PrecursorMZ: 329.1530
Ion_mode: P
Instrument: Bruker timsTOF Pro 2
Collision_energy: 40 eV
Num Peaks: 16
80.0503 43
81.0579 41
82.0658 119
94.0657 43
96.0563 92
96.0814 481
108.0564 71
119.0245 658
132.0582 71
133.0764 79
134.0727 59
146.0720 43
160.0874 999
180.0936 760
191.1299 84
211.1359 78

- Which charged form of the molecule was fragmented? [M+H]+
- Candidate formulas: C8H19ClF2N10 (+2.0 ppm), C10H25ClN6O2S (+2.7 ppm), C16H17FN6O (+2.9 ppm), C10H22ClFN6O3 (+9.5 ppm); 49 CHNOPSFCl formulas within 10 ppm
- What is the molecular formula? C16H17FN6O
- Proposed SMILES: CN(CC1CC(F)CN1c1ccncn1)C(=O)c1c[nH]c(C#N)c1
- Known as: 5-cyano-N-{[(2S,4S)-4-fluoro-1-(pyrimidin-4-yl)pyrrolidin-2-yl]methyl}-N-methyl-1H-pyrrole-3-carboxamide
